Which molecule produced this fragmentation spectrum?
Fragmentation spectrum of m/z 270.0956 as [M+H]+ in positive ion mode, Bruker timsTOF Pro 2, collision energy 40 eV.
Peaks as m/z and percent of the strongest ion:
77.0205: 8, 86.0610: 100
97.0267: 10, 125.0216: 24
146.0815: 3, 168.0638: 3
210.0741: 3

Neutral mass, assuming [M+H]+: 270.0956 - 1.0073 = 269.0883 Da.
Of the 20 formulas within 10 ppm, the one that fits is C10H14F3NO4 (+3.1 ppm, RDBE 3).
Reading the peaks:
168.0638 C6H9F3NO+, loss of C4H6O3
125.0216 C4H4F3O+, loss of C6H11NO3
97.0267 C3H4F3+, loss of C7H11NO4
86.0610 C4H8NO+, loss of C6H7F3O3
77.0205 C3H3F2+, loss of C7H12FNO4
Candidate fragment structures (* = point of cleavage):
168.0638 *CCN(*)C(=O)CCC(F)(F)F
125.0216 *C(=O)CCC(F)(F)F
97.0267 *CCC(F)(F)F
86.0610 *C1COCCN1*
Top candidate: 2-[4-(4,4,4-trifluorobutanoyl)morpholin-3-yl]acetic acid, C10H14F3NO4, SMILES O=C(O)CC1COCCN1C(=O)CCC(F)(F)F
